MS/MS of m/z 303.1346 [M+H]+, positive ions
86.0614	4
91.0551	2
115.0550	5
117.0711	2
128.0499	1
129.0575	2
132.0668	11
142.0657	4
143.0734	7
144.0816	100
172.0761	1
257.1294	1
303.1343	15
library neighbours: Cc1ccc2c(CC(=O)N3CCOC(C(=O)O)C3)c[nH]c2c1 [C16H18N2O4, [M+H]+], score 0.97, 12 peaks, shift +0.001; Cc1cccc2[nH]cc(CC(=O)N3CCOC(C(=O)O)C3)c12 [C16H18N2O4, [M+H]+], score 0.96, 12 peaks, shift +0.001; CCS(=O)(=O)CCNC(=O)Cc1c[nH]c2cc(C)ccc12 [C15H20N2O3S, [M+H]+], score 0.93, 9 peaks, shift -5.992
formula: C16H18N2O4
fragments: 144.0816 C10H10N+, 143.0734 C10H9N+, 142.0657 C10H8N+, 132.0668 C5H10NO3+, 115.0550 C9H7+, 86.0614 C4H8NO+
groups: carboxylic acid, amide, benzene ring, indole, morpholine
smiles: Cc1cccc2c(CC(=O)N3CCOC(C(=O)O)C3)c[nH]c12
instrument: Bruker timsTOF Pro 2
collision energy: 20/40/60 eV combined
ccs: 170.1
